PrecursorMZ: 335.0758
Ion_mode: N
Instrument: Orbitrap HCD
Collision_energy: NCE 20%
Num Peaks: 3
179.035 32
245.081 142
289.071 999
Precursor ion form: [M+HCOO]-. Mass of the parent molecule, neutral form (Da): 290.0790. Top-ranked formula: C15H14O6. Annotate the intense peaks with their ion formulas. 289.071 C15H13O6-; 245.081 C14H13O4-; 179.035 C9H7O4-. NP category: Shikimates and Phenylpropanoids > Flavonoids > Flavan-3-ols. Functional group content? phenol, alcohol, benzene ring. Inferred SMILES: Oc1cc(O)c2c(c1)OC(c1ccc(O)c(O)c1)C(O)C2. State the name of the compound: (+)-catechin.
